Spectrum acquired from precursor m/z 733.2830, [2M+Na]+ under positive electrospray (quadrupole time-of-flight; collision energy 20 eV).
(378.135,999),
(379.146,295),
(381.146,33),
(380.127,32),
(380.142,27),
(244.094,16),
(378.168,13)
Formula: C18H21N5OS
